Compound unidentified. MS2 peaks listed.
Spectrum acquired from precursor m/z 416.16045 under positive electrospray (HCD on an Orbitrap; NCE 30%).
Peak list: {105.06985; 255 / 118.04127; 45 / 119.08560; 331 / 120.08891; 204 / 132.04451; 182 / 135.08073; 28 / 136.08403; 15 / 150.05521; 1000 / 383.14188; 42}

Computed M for [M+H]+: 416.16045 - 1.0073 = 415.1532
For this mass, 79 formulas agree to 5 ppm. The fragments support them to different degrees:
C24H21N3O4 -0.1 ppm, 98%
C17H21N9O2S -1.7 ppm, 99%
C17H27ClN5O3P -2.0 ppm, 100%
Equal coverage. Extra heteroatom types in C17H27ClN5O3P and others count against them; C24H21N3O4 stands (-0.1 ppm, RDBE 16).
Breaking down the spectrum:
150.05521 C8H8NO2+, loss of C16H14N2O2
132.04451 C8H6NO+, loss of C16H16N2O3
118.04127 C8H6O+, loss of C16H16N3O3
105.06985 C8H9+, loss of C16H13N3O4
Portions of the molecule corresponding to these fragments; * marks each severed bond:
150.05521 *Cc1ccc(C(=O)NO)cc1
132.04451 *Cc1ccc(C(=O)N*)cc1
118.04127 *Cc1ccc(C(*)=O)cc1
105.06985 *CCc1ccccc1
The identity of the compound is O=C(NO)c1ccc(Cn2c(=O)n(CCc3ccccc3)c(=O)c3ccccc32)cc1, formula C24H21N3O4.
